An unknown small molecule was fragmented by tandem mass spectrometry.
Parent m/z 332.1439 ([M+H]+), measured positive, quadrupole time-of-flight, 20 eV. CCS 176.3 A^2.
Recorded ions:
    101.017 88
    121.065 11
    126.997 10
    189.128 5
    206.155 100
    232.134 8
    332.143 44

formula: C17H21N3O2S
smiles: COc1ccc(C2CCCCCN2C(=O)Nc2nccs2)cc1
name: 2-(4-methoxyphenyl)-N-(1,3-thiazol-2-yl)azepane-1-carboxamide
